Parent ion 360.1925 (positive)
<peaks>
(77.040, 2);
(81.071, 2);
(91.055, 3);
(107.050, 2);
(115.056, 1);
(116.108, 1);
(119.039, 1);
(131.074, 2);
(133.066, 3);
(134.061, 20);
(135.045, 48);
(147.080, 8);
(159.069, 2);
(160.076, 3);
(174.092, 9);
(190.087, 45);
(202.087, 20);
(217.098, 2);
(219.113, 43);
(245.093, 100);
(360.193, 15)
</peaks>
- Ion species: [M+H]+
- Molecular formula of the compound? C19H25N3O4
- Assigned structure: c1(-c2ccc(OC)cc2)nc(CCNC(=O)NC2CCC(O)CC2)co1
- MS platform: Bruker timsTOF Pro 2
- Energy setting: 20/40/60 eV combined
- CCS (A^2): 192.4
